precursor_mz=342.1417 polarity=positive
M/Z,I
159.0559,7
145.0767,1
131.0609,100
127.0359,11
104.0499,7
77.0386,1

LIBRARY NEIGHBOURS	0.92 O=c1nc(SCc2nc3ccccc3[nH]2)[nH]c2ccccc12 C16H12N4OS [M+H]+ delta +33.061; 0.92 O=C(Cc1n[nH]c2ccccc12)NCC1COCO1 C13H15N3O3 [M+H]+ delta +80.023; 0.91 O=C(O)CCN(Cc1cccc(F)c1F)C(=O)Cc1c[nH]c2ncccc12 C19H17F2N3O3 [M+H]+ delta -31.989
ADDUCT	[M+H]+
FORMULA	C19H17F2N3O
FRAGMENTS	159.0559 C9H7N2O+, 131.0609 C8H7N2+, 127.0359 C7H5F2+
GROUPS	amide, benzene ring, pyridine, aryl fluoride
SMILES	O=C(Cc1c[nH]c2ncccc12)N(Cc1ccc(F)cc1F)C1CC1
INSTRUMENT	Bruker timsTOF Pro 2
COLLISION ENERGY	60 eV
CCS	180.3
